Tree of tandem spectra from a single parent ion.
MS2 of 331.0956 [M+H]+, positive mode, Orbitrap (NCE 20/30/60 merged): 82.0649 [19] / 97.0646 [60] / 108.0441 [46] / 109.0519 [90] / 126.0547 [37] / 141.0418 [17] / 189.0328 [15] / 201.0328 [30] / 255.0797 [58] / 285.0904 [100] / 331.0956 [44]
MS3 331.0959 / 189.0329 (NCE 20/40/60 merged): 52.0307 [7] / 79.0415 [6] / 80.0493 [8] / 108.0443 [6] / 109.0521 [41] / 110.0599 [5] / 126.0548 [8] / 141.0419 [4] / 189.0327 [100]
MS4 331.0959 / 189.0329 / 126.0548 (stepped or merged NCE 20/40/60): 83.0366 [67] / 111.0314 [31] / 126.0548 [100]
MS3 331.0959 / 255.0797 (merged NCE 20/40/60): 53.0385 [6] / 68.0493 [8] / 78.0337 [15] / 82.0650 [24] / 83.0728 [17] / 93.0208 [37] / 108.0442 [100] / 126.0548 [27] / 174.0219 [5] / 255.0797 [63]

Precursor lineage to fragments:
C13H19N2O6S+, minus C7H10O3 gives C6H9N2O3S+, minus HNOS gives C6H8NO2+
C13H19N2O6S+, minus C2H4O3 gives C11H15N2O3S+
Q: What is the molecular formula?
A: C13H18N2O6S
Q: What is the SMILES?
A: COc1cncc(S(=O)(=O)NCC2(C(=O)O)CCOCC2)c1
